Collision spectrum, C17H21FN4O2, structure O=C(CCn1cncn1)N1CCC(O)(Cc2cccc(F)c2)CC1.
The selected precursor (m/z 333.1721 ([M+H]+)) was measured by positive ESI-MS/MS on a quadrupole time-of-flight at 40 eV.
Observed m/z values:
strong (>30%): 109.0455 [C7H6F+] 147.0611 [C10H8F+] 264.1402 [C15H19FNO2+]
medium (5-30%): 82.0660 [C5H8N+] 124.0512 126.0553 [C6H8NO2+] 149.0770 [C10H10F+] 150.0730 [C9H9FN+] 160.0686 [C11H9F+] 163.0925 [C11H12F+] 175.0924 [C12H12F+] 192.1191 [C12H15FN+] 246.1300 [C15H17FNO+]
weak (<5%): 74.0248 133.0461 [C9H6F+] 135.0613 [C9H8F+] 161.0762 [C11H10F+] 164.0914 190.1040 [C12H13FN+] 236.1455 [C14H19FNO+]
